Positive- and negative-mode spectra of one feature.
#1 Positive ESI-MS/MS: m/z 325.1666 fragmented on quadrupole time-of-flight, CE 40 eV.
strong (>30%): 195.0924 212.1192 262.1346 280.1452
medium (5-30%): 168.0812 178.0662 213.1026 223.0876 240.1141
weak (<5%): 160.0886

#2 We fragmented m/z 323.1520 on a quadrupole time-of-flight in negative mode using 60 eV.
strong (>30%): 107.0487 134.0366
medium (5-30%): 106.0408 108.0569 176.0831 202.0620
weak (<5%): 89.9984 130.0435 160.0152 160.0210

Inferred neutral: 324.1593 from 325.1666 as [M+H]+; 324.1593 from 323.1520 as [M-H]-
Which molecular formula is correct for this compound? C18H20N4O2
What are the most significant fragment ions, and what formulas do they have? from the [M+H]+ precursor, 280.1452 C17H18N3O+, 262.1346 C17H16N3+, 240.1141 C14H14N3O+, 212.1192 C13H14N3+, 195.0924 C13H11N2+
Suggested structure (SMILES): Cc1ccccc1C(N)C(=O)Nc1ccc(NC(=O)C2CC2)nc1
